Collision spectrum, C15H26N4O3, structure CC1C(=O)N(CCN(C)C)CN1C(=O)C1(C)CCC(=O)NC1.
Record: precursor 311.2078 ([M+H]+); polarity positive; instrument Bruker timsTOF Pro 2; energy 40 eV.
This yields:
72.0815:9[C4H10N+] 84.0813:5[C5H10N+] 101.1079:9[C5H13N2+] 112.0761:100[C6H10NO+] 124.0763:9[C7H10NO+] 127.0871:95[C6H11N2O+] 138.0922:6[C8H12NO+] 140.0705:4[C7H10NO2+] 152.0713:3[C8H10NO2+] 154.0868:8[C8H12NO2+] 166.0865:5[C9H12NO2+] 172.1453:10[C8H18N3O+] 182.0818:11[C9H12NO3+] 183.1138:22[C9H15N2O2+] 195.1134:25[C10H15N2O2+] 266.1503:9[C13H20N3O3+]
